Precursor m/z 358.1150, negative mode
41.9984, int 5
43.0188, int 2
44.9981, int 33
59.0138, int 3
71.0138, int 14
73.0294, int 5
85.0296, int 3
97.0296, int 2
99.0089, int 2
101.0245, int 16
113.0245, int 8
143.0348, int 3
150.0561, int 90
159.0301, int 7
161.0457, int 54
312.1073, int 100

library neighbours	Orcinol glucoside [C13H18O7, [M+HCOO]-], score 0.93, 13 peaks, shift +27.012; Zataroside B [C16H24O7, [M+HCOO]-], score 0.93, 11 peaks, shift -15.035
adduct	[M+HCOO]-
neutral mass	313.1162
formula	C14H19NO7
class	Lipids and lipid-like molecules > Fatty Acyls > Fatty acyl glycosides
smiles	NC(=O)C(OC1OC(CO)C(O)C(O)C1O)c1ccccc1
name	(2R)-2-phenyl-2-[(2S,3R,4S,5S,6R)-3,4,5-trihydroxy-6-(hydroxymethyl)oxan-2-yl]oxyacetamide
instrument	Orbitrap ID-X
collision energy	20% (normalized)
